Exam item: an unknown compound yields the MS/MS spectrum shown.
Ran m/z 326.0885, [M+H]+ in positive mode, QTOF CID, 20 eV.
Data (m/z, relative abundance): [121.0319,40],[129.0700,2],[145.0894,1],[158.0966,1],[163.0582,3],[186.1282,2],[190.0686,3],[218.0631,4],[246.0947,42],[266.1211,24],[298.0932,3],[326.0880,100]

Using [M+H]+, the arithmetic 326.0885 - 1.0073 gives 325.0812 Da for M.
Exam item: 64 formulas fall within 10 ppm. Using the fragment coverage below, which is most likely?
C9H18F3NO6S +1.6 ppm, 73%
C15H19NO3S2 +1.8 ppm, 97%
C11H18F2N3O2PS -4.1 ppm, 75%
The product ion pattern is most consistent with C15H19NO3S2 (mass error +1.8 ppm, RDBE 7).
Assigned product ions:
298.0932 C14H20NO2S2+, loss of carbon monoxide (CO)
246.0947 C14H16NOS+, loss of CH4O2S
218.0631 C12H12NOS+, loss of C3H8O2S
121.0319 C4H9O2S+, loss of C11H11NOS
Parts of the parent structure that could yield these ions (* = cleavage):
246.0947 *CCCn1c(-c2ccccc2)c(CC)sc1=O
218.0631 *Cn1c(-c2ccccc2)c(CC)sc1=O
121.0319 *CCCS(C)(=O)=O
The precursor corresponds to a C15H19NO3S2 species with structure CCc1sc(=O)n(CCCS(C)(=O)=O)c1-c1ccccc1.
